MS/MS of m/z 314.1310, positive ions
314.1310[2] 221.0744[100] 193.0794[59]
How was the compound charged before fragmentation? [M+H]+
Predicted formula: C17H19N3OS
Interpreted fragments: 221.0744 C11H13N2OS+, 193.0794 C10H13N2S+
From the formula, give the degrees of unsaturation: 10
Proposed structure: Cc1nc(SCC(=O)Nc2ccccc2)nc2c1CCCC2
MS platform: Orbitrap ID-X
Collision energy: NCE 30%
